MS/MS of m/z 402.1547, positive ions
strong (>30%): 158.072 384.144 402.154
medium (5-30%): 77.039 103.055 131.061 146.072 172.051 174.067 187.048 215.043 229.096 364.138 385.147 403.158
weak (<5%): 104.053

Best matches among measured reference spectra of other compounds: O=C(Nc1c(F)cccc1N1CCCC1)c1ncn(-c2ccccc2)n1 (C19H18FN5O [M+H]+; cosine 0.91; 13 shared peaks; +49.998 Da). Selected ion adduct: [M+H]+. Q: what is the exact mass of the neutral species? 401.1463. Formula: C20H18F3N5O. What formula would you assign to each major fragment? 384.144 C20H17F3N5+; 229.096 C11H12F3N2+; 215.043 C9H6F3N2O+; 187.048 C8H6F3N2+; 174.067 C9H8N3O+; 172.051 C9H6N3O+. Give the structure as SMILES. O=C(Nc1cc(C(F)(F)F)ccc1N1CCCC1)c1ncn(-c2ccccc2)n1. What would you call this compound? 1-phenyl-N-[2-(pyrrolidin-1-yl)-5-(trifluoromethyl)phenyl]-1H-1,2,4-triazole-3-carboxamide. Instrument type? Bruker timsTOF Pro 2. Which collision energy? stepped 20/40/60 eV. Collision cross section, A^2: 196.4.
